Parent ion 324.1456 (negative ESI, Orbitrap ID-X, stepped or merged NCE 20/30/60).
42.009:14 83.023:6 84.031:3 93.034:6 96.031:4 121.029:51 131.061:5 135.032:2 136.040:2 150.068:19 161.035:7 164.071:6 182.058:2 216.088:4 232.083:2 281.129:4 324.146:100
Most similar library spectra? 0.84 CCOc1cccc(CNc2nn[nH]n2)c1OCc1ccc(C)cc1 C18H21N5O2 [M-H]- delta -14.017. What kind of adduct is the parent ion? [M-H]-. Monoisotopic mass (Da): 325.1539. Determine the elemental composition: C17H19N5O2. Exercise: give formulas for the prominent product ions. 216.088 C10H10N5O-; 164.071 C9H10NO2-; 96.031 C2H2N5-; 84.031 CH2N5-; 83.023 CHN5-. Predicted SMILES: CCOc1cccc(CNc2nn[nH]n2)c1OCc1ccccc1.
